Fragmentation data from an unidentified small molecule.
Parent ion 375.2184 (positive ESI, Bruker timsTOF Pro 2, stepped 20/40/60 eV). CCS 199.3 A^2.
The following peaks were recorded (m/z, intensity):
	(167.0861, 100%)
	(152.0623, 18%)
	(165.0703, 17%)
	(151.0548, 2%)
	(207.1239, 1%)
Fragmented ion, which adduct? [M+H]+
Top-ranked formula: C23H26N4O
Inferred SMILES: Cc1cc(C(=O)N2CCN(C(c3ccccc3)c3ccccc3)CC2)nn1C
